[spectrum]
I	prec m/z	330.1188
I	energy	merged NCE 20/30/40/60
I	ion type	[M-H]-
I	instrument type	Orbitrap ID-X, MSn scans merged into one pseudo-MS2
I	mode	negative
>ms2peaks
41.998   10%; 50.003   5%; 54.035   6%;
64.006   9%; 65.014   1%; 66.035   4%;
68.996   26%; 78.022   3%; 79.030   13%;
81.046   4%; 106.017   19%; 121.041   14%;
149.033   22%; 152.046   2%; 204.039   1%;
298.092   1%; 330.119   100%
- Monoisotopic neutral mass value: 331.1256
- Assigned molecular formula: C13H16F3N5O2
- What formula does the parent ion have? C13H15F3N5O2-
- Translate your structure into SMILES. COC(C(=O)NCc1cc(C(F)(F)F)nn1C)c1cnn(C)c1
